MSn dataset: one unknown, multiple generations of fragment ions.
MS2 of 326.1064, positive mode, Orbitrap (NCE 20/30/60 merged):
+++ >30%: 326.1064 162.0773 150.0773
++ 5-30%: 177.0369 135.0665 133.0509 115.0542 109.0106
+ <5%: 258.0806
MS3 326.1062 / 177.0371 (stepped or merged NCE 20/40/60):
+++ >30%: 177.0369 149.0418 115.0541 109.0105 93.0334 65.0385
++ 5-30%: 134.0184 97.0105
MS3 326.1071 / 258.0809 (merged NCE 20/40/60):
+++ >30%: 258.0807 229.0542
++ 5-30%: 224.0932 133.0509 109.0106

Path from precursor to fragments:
C16H16N5OS+, minus C6H7N5 gives C10H9OS+
C16H16N5OS+, minus C4H4O gives C12H12N5S+
Ion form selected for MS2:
[M+H]+
Which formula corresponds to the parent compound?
C16H15N5OS
Top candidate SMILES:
Cn1cnc2c(NCC(c3ccsc3)c3ccco3)ncnc21
